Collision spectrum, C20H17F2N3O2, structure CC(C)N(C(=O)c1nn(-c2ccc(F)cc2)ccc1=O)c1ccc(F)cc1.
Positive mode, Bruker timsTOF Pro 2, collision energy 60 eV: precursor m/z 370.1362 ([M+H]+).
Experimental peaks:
intense (above 30% of base peak): 95.0296, 134.0408, 160.0441, 189.0468
moderate (5-30%): 107.0297, 114.0346, 141.0455, 147.0363, 161.0517
faint (below 5%): 75.0235, 122.0406, 123.0357
